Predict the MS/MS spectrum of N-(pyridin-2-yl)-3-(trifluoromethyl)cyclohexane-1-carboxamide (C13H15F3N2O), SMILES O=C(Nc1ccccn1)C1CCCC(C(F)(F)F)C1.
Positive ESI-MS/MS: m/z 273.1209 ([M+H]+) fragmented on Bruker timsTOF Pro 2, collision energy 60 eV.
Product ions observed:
77.0202(8) = C3H3F2+
78.0343(100) = C5H4N+
79.0545(3) = C6H7+
80.0622(2) = C6H8+
83.0299(10)
85.0451(7) = C5H6F+
89.0201(4) = C4H3F2+
91.0545(30) = C7H7+
95.0294(17)
95.0607(92) = C5H7N2+
96.0368(8) = C6H5F+
103.0357(12) = C5H5F2+
109.0454(77)
111.0609(49) = C7H8F+
123.0421(2) = C5H6F3+
131.0675(9) = C7H9F2+
